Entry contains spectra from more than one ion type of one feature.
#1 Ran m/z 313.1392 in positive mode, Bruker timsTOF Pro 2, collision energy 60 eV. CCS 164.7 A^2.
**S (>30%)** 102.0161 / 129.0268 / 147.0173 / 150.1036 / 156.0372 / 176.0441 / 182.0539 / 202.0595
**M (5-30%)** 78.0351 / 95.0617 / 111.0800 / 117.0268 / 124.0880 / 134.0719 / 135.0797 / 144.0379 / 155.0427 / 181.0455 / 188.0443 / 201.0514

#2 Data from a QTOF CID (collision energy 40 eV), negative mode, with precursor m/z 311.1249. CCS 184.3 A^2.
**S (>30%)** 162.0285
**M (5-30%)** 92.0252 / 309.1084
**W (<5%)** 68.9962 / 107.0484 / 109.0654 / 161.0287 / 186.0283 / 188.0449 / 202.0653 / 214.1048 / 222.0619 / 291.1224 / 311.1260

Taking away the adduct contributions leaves 312.1319 from 313.1392 as [M+H]+; 312.1322 from 311.1249 as [M-H]-.
Based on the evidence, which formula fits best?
C13H15F3N6
Which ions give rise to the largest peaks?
from the [M-H]- precursor, 188.0449 C7H5F3N3-, 162.0285 C5H3F3N3-, 92.0252 C4H2N3-
Output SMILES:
CCc1nnc2n1CC(Nc1nccc(C(F)(F)F)n1)CC2
Q: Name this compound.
N-{3-ethyl-5H,6H,7H,8H-[1,2,4]triazolo[4,3-a]pyridin-6-yl}-4-(trifluoromethyl)pyrimidin-2-amine
